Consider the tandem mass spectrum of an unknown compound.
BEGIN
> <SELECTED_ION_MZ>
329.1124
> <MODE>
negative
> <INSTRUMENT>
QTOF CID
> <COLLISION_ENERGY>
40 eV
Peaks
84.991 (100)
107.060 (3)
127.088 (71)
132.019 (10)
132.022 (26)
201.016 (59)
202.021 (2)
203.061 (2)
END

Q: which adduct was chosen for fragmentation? [M-H]-. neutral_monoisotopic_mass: 330.1191. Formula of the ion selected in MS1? C15H16F3N2O3-. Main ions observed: 132.022 C8H4O2-, 132.019 C6H3F3-, 127.088 C6H11N2O-, 84.991 CF3O-. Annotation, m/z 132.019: C6H3F3-. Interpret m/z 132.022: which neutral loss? C7H12F3N2O. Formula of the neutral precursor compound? C15H17F3N2O3. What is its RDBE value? 7. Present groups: amide, benzene ring, trifluoromethyl. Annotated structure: CN(CC(=O)NC1CC1)C(=O)Cc1ccc(OC(F)(F)F)cc1.
